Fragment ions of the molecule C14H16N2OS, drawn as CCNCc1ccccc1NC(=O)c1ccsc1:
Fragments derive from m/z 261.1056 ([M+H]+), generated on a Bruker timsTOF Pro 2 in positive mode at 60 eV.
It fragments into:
Big peaks, >30%:
77.039 [C6H5+],110.990 [C5H3OS+],132.045 [C8H6NO+]
Mid-size peaks, 5-30%:
78.036,82.996 [C4H3S+],104.050 [C7H6N+]
Small peaks, <5%:
97.011
CCS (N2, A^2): 160.7
